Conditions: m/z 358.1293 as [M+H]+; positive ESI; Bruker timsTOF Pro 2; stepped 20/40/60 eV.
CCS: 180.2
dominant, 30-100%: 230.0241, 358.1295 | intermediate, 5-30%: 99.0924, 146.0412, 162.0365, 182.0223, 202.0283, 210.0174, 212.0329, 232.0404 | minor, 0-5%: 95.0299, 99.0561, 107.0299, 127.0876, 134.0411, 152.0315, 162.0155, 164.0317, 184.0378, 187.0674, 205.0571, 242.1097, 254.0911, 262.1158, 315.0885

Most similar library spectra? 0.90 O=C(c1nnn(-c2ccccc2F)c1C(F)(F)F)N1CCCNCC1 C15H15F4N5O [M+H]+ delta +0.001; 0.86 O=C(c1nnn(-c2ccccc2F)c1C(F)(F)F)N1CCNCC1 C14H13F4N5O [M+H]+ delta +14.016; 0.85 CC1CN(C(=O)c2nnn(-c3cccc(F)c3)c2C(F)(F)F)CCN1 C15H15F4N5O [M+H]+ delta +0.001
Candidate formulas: C12H25ClN3O5P (0.0 ppm), C12H16F5N5O2 (-1.1 ppm), C15H15F4N5O (+2.1 ppm), C11H22Cl2FN7O (-7.5 ppm); 74 CHNOPSFCl formulas within 10 ppm
Write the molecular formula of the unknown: C15H15F4N5O
Parent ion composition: C15H16F4N5O+
Major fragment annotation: 315.0885 C13H11F4N4O+, 99.0924 C5H11N2+
Annotation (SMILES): c1ccc(F)cc1-n1nnc(C(=O)N2CCCNCC2)c1C(F)(F)F
Give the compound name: 1-[1-(3-fluorophenyl)-5-(trifluoromethyl)-1H-1,2,3-triazole-4-carbonyl]-1,4-diazepane
